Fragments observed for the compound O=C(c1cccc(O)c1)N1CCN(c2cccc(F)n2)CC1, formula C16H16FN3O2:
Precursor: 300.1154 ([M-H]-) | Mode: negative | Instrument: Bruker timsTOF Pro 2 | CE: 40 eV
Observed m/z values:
162.0557:999 93.0357:141 147.0325:113 188.0538:107 300.1164:103 91.0308:78 92.0259:75 135.0467:66 146.0267:39 119.0503:29
CCS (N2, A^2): 179.6
